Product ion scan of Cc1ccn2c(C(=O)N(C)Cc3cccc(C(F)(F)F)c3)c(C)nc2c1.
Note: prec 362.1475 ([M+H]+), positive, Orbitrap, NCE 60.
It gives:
110.0597 <100>, 145.0756 <53>, 146.0835 <30>, 159.0412 <9>, 160.0992 <9>, 173.0707 <8>, 93.0569 <7>, 133.0756 <7>, 92.0492 <6>, 202.0972 <5>, 159.0913 <4>, 162.0785 <4>
